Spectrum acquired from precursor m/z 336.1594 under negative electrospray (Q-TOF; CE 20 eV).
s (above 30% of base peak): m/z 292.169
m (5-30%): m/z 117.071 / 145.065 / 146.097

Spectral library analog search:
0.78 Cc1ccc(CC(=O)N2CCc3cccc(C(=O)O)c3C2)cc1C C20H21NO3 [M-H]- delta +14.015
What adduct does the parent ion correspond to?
[M-H]-
What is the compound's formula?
C21H23NO3
Proposed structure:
c1cccc2c1CCCN(C(=O)CC(C)(C(=O)O)c1ccccc1)C2
Give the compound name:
2-methyl-4-oxo-2-phenyl-4-(2,3,4,5-tetrahydro-1H-2-benzazepin-2-yl)butanoic acid
